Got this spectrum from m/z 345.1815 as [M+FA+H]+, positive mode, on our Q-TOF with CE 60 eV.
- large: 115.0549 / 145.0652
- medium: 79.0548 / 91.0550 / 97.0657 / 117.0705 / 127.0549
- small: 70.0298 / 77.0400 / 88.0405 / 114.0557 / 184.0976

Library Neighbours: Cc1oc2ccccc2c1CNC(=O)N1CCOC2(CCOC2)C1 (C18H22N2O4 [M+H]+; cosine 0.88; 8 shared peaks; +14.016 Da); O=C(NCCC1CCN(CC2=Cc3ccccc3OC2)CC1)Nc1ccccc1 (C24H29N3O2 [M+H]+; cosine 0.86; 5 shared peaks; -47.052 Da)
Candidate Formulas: C18H22N2O2 (+2.1 ppm), C15H26ClF3 (+4.1 ppm), C12H24F2N2O4 (-5.6 ppm), C11H27FN4S2 (+8.8 ppm), C15H26N2O2S (-9.2 ppm); 23 CHNOPSFCl formulas within 10 ppm
Formula: C18H22N2O2
Groups: amide, lactam, benzene ring
Smiles: O=C1CC(CC(=O)NC2CC3(CCC3)C2)c2ccccc2N1
